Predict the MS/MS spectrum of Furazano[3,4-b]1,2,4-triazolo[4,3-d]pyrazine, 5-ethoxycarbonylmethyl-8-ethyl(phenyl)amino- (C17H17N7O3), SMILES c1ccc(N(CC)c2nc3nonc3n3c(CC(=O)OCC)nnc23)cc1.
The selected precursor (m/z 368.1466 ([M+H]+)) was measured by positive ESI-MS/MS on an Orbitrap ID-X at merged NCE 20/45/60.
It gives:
368.1459	1000 = C17H18N7O3+
207.0664	219
210.0771	149
227.0675	136
170.0710	118
340.1145	117 = C15H14N7O3+
268.0935	100 = C12H10N7O+
220.0614	99
93.0569	97 = C6H7N+
144.0554	86
120.0803	85 = C8H10N+
169.0506	77
104.0491	63 = C7H6N+
196.0615	62
224.0927	58
338.1481	55
312.0833	54 = C13H10N7O3+
95.0487	50
155.0601	50
198.0771	50
